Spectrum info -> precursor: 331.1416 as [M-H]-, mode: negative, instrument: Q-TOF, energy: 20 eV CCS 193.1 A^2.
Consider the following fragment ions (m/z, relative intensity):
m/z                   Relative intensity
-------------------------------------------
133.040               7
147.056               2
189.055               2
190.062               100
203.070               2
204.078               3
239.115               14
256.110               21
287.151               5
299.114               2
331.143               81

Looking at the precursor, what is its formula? C16H19N4O4-. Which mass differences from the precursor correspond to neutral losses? CO2 (carbon dioxide) to 287.151. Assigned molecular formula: C16H20N4O4. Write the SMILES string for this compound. COC(=O)N1CCC(NCc2nc(-c3cccc(O)c3)no2)CC1. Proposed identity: methyl 4-({[3-(3-hydroxyphenyl)-1,2,4-oxadiazol-5-yl]methyl}amino)piperidine-1-carboxylate.
